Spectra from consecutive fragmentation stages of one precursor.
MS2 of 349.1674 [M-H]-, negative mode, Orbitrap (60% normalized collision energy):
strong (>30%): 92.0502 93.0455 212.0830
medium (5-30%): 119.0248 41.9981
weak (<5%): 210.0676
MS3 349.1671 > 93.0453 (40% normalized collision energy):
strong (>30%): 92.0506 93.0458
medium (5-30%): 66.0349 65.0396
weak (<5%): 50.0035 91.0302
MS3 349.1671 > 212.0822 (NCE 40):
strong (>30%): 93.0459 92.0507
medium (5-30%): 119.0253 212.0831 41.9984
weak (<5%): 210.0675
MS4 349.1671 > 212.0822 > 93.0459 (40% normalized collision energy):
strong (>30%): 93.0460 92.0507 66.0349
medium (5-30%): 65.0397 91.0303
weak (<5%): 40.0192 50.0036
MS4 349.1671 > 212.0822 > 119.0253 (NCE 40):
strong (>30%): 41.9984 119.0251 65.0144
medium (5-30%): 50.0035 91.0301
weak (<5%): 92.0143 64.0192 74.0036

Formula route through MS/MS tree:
C20H21N4O2- -(C15H16N2O2)-> C5H5N2-
C20H21N4O2- -(C8H11NO)-> C12H10N3O- -(C7H5NO)-> C5H5N2-
C20H21N4O2- -(C8H11NO)-> C12H10N3O- -(C6H7N)-> C6H3N2O-
{"formula": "C20H22N4O2", "smiles": "O=C(Nc1cccnc1)c1ccc(NC(=O)C2CC23CCNCC3)cc1"}
